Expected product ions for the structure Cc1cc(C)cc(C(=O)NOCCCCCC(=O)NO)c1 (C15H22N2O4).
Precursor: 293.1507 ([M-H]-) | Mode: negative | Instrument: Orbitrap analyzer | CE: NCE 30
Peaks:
|peak|m/z|интенсивность|
|-----|-----|-----|
|1|41.9982|37|
|2|57.9931|14|
|3|120.0818|6|
|4|128.0716|7|
|5|129.0556|7|
|6|146.0822|100|
|7|148.0768|16|
|8|164.0717|69|
